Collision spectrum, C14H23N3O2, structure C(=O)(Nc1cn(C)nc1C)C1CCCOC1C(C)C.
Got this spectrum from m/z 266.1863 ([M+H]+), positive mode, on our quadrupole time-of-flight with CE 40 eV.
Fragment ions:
m/z 67.055 intensidad 4; m/z 68.050 intensidad 3; m/z 69.045 intensidad 5; m/z 71.050 intensidad 4; m/z 81.045 intensidad 4; m/z 81.071 intensidad 4; m/z 95.061 intensidad 17; m/z 96.068 intensidad 6; m/z 97.040 intensidad 5; m/z 109.102 intensidad 7; m/z 110.072 intensidad 39; m/z 112.087 intensidad 9; m/z 121.040 intensidad 4; m/z 123.043 intensidad 3; m/z 138.067 intensidad 100; m/z 148.088 intensidad 3; m/z 166.098 intensidad 8; m/z 192.113 intensidad 2; m/z 266.186 intensidad 3
CCS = 169.4
